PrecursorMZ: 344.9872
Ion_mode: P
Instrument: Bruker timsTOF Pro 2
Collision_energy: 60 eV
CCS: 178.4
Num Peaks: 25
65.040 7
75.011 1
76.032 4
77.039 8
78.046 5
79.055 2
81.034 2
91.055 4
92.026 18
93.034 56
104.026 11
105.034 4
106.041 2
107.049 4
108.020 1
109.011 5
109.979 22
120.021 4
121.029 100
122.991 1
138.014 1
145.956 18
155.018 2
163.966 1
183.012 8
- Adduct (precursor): [M+H]+
- Theoretical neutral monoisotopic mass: 343.9789
- What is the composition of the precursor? C13H11Cl2N2O3S+
- Major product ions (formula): 183.012 C8H7O3S+; 145.956 C5H2Cl2N+; 109.979 C5HClN+; 109.011 C6H5S+; 105.034 C7H5O+; 78.046 C6H6+; 77.039 C6H5+; 76.032 C6H4+
- Peak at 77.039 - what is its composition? C6H5+
- Interpret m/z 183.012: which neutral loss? C5H4Cl2N2
- Marker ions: 105.034 = benzoyl, 77.039 = phenyl
- Which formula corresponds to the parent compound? C13H10Cl2N2O3S
- Unsaturation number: 9
- Substructures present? amide, sulfone, benzene ring, pyridine, aryl chloride
- Putative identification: N-(3,5-dichloropyridin-2-yl)-4-methanesulfonylbenzamide
- Connectivity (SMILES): CS(=O)(=O)c1ccc(C(=O)Nc2ncc(Cl)cc2Cl)cc1
